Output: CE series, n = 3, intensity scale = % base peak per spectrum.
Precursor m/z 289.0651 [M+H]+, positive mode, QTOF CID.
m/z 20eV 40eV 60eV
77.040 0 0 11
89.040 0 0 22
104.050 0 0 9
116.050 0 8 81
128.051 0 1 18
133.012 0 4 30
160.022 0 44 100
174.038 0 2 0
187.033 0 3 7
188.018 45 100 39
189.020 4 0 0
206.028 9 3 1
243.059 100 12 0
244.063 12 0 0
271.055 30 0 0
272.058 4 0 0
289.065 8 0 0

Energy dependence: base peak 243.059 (C13H11N2OS+) at low CE -> 160.022 (C9H6NS+) at high CE.
{"fragments": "271.055 C14H11N2O2S+; 243.059 C13H11N2OS+; 188.018 C10H6NOS+; 160.022 C9H6NS+; 77.040 C6H5+", "formula": "C14H12N2O3S", "smiles": "n1c(C(=O)NC2(C(=O)O)CC2)csc1-c1ccccc1", "name": "1-(2-phenyl-1,3-thiazole-4-amido)cyclopropane-1-carboxylic acid"}
